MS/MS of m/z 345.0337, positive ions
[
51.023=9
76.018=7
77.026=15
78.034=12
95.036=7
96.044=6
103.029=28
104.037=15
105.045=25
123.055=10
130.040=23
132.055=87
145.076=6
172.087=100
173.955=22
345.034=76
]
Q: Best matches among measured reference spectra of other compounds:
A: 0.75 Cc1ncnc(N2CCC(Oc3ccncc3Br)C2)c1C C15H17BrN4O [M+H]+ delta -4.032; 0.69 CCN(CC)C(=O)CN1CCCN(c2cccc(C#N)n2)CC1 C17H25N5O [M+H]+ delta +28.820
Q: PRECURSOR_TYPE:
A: [M+H]+
Q: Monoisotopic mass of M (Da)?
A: 344.0273
Q: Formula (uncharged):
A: C15H13BrN4O
Q: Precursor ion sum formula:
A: C15H14BrN4O+
Q: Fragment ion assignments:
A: 172.087 C10H10N3+; 132.055 C7H6N3+; 103.029 C6H3N2+
Q: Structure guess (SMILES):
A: N#Cc1cc(N2CCC(Oc3ccncc3Br)C2)ccn1
Q: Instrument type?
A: Orbitrap ID-X, MSn scans merged into one pseudo-MS2
Q: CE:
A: NCE 20/40/45/60 merged
